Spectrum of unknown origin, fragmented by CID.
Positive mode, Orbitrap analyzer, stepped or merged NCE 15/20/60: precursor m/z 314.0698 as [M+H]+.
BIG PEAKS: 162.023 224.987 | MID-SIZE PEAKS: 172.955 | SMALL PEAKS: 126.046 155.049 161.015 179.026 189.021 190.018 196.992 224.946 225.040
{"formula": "C15H17Cl2NO2", "groups": "alcohol, secondary amine, benzene ring, furan, aryl chloride", "smiles": "c1c(Cl)ccc(-c2ccc(CNC(C)(C)CO)o2)c1Cl"}
